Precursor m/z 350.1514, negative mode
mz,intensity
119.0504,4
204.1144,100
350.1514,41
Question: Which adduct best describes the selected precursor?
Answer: [M-H]-
Question: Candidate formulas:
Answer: C14H26ClF4NO2 (-0.4 ppm), C20H21N3O3 (+1.1 ppm), C18H26NO4P (-3.6 ppm); 53 CHNOPSFCl formulas within 10 ppm
Question: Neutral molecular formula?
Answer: C20H21N3O3
Question: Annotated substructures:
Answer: amide, aniline nitrogen, benzene ring, pyrrolidine
Question: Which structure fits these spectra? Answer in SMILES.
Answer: NC(=O)c1ccc(N2CCCC2)c(NC(=O)C2Cc3ccccc3O2)c1
Question: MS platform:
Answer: Bruker timsTOF Pro 2
Question: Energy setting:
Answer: 20 eV
Question: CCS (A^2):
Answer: 188.4
